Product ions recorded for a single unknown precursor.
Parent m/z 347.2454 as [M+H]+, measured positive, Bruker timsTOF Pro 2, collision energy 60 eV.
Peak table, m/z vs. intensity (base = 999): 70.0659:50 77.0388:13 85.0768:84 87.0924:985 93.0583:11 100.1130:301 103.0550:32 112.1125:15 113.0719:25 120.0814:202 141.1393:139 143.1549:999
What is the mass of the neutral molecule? 346.2369. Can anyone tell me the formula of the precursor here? C19H31N4O2+. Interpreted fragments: 143.1549 C8H19N2+; 141.1393 C8H17N2+; 120.0814 C8H10N+; 103.0550 C8H7+; 100.1130 C6H14N+; 87.0924 C4H11N2+; 85.0768 C4H9N2+; 70.0659 C4H8N+. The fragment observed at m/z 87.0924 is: C4H11N2+. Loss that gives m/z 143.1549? C11H12N2O2. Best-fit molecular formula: C19H30N4O2. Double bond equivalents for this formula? 7. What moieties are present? amide, tertiary amine, urea, benzene ring, piperazine. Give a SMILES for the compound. CC(=O)Nc1ccc(CCNC(=O)N2CCN(CC(C)C)CC2)cc1.
